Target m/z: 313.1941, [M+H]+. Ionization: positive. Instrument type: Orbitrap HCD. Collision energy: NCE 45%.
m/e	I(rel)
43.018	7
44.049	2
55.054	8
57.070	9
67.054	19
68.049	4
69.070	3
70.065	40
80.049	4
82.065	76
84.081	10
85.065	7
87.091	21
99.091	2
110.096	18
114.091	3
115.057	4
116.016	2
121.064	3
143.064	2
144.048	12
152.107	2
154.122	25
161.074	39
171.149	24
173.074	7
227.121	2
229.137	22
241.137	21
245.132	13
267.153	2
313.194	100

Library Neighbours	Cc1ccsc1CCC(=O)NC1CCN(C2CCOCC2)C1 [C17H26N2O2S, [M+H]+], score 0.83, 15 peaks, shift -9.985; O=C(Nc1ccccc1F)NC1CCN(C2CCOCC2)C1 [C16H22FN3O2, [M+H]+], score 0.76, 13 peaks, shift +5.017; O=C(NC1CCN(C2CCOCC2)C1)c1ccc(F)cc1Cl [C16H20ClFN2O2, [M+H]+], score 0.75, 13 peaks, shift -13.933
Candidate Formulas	C15H30ClFO3 (+0.2 ppm), C16H28N2O2S (-1.0 ppm), C24H24 (-3.1 ppm), C9H28N8S2 (-3.2 ppm); 13 CHNOPSFCl formulas within 5 ppm
Formula	C16H28N2O2S
Precursor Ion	C16H29N2O2S+
Smiles	O=C(CSC1CCCC1)NC1CCN(C2CCOCC2)C1
